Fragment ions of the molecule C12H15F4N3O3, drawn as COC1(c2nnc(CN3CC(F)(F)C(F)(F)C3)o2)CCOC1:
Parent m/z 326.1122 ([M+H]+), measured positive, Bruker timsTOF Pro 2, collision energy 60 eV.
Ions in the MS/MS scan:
large (over 30%) | 156.044
medium (5 to 30%) | 106.047, 110.022, 136.038
small (up to 5%) | 92.031, 116.031, 124.038
CCS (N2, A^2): 163.6
